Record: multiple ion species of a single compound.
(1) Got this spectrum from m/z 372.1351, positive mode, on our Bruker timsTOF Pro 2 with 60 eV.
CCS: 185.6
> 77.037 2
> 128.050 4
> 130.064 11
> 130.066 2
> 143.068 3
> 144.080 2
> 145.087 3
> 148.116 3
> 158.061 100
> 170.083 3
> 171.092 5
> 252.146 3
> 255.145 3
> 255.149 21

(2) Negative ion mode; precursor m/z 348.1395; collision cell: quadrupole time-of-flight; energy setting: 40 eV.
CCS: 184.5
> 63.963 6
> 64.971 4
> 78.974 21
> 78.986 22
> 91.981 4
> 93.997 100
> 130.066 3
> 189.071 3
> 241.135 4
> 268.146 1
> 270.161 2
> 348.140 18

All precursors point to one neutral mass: 349.1459 from 372.1351 as [M+Na]+, 349.1468 from 348.1395 as [M-H]-.
Formula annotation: C17H23N3O3S
Major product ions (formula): from the [M-H]- precursor, 93.997 CH4NO2S-; 91.981 CH2NO2S-; 78.986 CH3O2S-; 78.974 HNO2S-; 63.963 O2S-
Resolved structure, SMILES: Cn1cc(C(=O)N2CCCCC2CNS(C)(=O)=O)c2ccccc21
